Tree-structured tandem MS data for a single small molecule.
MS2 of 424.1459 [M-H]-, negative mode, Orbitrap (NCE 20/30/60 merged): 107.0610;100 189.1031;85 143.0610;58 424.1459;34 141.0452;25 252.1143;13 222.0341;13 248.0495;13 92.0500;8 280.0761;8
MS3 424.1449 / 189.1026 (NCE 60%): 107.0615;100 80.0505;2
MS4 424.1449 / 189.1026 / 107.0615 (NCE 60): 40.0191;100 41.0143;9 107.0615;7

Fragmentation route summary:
C21H22N5O3S-, minus C10H9N3O2S gives C11H13N2O-, minus C5H6O gives C6H7N2-
FORMULA	C21H23N5O3S
SMILES	Cc1ccc(NC(=O)C2CCCN(S(=O)(=O)c3cnn(-c4ccccc4)c3)C2)nc1
